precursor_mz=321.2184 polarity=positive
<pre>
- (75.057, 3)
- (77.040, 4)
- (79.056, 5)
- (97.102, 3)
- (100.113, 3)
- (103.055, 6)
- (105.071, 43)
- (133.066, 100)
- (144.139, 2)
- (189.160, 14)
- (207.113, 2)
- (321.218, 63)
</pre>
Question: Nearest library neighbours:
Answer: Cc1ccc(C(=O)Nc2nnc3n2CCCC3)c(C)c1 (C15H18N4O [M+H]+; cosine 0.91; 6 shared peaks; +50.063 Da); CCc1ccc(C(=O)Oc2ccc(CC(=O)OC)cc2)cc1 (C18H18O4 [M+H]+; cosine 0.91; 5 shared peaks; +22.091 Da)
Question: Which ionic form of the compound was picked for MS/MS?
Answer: [M+H]+
Question: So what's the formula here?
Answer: C18H28N2O3
Question: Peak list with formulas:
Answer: 189.160 C9H21N2O2+, 133.066 C9H9O+, 105.071 C8H9+, 103.055 C8H7+, 79.056 C6H7+
Question: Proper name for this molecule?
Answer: N-(3,4-dihydro-2H-1-benzopyran-4-yl)-2-[(1-hydroxy-4,4-dimethylpentan-3-yl)amino]acetamide
Question: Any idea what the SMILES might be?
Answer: CC(C)(C)C(CCO)NCC(=O)NC1CCOc2ccccc21
Question: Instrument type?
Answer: Bruker timsTOF Pro 2
Question: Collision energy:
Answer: stepped 20/40/60 eV
